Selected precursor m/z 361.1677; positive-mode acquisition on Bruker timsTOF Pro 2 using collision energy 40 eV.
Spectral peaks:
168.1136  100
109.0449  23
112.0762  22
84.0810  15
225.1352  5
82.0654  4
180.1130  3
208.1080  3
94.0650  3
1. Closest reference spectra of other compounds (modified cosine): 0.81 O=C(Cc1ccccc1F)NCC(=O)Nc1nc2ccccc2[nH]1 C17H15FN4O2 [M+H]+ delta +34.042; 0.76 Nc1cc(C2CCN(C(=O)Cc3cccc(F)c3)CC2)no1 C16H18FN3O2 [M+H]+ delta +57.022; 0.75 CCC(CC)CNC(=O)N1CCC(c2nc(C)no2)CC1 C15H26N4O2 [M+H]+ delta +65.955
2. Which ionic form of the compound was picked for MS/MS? [M+H]+
3. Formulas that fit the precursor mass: C20H25ClN2O2 (-0.1 ppm), C18H21FN4O3 (+1.8 ppm), C18H30ClO3P (-4.7 ppm); 76 CHNOPSFCl formulas within 10 ppm
4. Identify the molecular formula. C18H21FN4O3
5. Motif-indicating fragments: 109.0449 = fluorobenzyl; 84.0810 = tetrahydropyridinium (piperidine type)
6. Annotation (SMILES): Cc1noc(C2CCN(C(=O)CNC(=O)Cc3cccc(F)c3)CC2)n1
